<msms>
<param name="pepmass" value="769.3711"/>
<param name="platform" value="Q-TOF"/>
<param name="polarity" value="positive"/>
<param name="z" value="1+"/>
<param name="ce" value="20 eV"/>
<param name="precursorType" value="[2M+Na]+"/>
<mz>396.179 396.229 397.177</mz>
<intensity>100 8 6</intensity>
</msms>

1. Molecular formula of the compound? C22H23N5O
2. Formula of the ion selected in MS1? C44H46N10NaO2+
